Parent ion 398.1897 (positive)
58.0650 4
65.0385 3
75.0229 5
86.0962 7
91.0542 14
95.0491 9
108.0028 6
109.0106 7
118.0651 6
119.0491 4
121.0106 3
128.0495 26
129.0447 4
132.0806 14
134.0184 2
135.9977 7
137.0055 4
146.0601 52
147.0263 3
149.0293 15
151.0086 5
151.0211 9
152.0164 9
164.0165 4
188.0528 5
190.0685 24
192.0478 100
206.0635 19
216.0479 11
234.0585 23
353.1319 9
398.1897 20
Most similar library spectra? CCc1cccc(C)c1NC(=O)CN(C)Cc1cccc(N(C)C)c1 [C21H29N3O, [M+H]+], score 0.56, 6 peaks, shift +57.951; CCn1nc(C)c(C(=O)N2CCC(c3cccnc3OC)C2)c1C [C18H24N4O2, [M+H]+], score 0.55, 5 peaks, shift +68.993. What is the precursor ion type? [M+H]+. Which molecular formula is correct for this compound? C22H27N3O2S. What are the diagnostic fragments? 91.0542 = benzyl/tropylium. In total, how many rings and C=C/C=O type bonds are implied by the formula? 11. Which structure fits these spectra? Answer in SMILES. CCNC(C)CNC(=O)c1ccccc1SCC(=O)N1CCc2ccccc21. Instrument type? Orbitrap ID-X, MSn scans merged into one pseudo-MS2. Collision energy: NCE 20/30/40/60 merged.
